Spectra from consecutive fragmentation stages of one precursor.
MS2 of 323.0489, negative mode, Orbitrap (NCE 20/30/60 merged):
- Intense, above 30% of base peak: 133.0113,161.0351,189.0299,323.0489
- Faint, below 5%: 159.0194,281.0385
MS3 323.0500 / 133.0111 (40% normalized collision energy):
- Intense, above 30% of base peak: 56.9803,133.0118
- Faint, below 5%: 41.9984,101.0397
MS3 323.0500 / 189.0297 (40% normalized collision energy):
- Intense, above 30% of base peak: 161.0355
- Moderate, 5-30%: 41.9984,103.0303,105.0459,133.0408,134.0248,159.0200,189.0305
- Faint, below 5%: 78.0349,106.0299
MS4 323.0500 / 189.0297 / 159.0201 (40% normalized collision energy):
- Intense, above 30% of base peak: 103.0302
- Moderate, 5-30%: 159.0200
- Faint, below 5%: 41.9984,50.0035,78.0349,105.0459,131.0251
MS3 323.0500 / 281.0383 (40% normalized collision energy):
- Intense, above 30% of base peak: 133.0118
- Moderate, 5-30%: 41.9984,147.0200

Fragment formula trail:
C17H11N2O3S-, minus C9H6N2O3 gives C8H5S-
C17H11N2O3S-, minus C8H6S gives C9H5N2O3-, minus CH2O gives C8H3N2O2-
C17H11N2O3S-, minus C2H2O gives C15H9N2O2S-
- which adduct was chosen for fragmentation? [M-H]-
- So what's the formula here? C17H12N2O3S
- Which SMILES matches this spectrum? O=C1COc2ccc(NC(=O)c3cc4ccccc4s3)cc2N1
